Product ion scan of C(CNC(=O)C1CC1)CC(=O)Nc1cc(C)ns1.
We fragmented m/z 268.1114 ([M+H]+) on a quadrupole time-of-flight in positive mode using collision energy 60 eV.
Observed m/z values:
+++ (> 30 %): [74.006, 115.033 [C4H7N2S+]]
++ (5–30 %): [69.034 [C4H5O+], 86.060 [C4H8NO+], 88.022, 141.012 [C5H5N2OS+]]
Ion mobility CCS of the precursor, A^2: 161.0
